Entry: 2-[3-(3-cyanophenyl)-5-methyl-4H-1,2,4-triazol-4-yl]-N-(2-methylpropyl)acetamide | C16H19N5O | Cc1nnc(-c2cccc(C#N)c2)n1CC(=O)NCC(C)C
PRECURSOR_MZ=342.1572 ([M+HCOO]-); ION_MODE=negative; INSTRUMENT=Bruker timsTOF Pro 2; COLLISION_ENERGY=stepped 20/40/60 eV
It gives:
127.0270 34
127.0305 195
127.0380 27
129.0444 61
155.0612 167
182.0596 126
182.0675 56
195.0690 47
197.0838 999
296.1519 688
CCS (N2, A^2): 190.4
